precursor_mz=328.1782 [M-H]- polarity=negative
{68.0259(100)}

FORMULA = C17H23N5O2
GROUPS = amide; benzene ring
SMILES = C(=O)(NC(C)CC)c1cccc(CNC(=O)CCn2cncn2)c1
INSTRUMENT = Bruker timsTOF Pro 2
COLLISION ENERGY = 60 eV
CCS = 180.8
